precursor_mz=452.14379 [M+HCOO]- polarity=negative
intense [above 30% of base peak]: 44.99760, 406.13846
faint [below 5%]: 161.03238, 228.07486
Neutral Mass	407.1457
Candidate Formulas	C20H20F3N3O3 (-0.2 ppm), C13H26ClF3N5O2P (-2.2 ppm), C23H22FN3OS (-2.9 ppm), C12H27FN3O9P (-3.2 ppm); 75 CHNOPSFCl formulas within 5 ppm
Formula	C20H20F3N3O3
Fragments	406.13846 C20H19F3N3O3-
Rdbe	11
Smiles	c1cc(CCC(=O)N2CCN(c3ccnc(C(F)(F)F)c3)C(=O)C2)ccc1OC
Instrument	Orbitrap ID-X
Collision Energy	NCE 20%
